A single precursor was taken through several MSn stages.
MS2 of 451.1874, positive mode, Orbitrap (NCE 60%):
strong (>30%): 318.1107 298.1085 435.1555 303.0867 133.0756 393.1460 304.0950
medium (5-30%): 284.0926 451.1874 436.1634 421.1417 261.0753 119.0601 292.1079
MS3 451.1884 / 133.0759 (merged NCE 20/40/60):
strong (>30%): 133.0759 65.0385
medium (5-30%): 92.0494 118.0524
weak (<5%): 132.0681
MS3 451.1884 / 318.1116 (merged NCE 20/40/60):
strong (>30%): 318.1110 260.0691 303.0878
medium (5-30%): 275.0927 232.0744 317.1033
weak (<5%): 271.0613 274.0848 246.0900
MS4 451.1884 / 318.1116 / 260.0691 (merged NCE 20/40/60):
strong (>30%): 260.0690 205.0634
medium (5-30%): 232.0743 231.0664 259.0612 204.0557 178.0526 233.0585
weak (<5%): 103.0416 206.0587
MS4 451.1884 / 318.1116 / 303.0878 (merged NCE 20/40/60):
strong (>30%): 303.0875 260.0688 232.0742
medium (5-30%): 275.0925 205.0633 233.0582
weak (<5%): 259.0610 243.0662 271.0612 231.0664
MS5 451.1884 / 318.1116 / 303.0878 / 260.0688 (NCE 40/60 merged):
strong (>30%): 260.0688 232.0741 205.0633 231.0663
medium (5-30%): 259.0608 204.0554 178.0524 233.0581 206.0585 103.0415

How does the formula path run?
C26H23N6O2+, minus C18H14N4O2 gives C8H9N2+
C26H23N6O2+, minus C8H9N2 gives C18H14N4O2+, minus CH3 gives C17H11N4O2+
So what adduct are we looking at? [M+H]+
Neutral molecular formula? C26H22N6O2
Structure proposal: COc1cc(OC)cc(-n2c(N)c(-c3nc4ccccc4n3C)c3nc4ccccc4nc32)c1
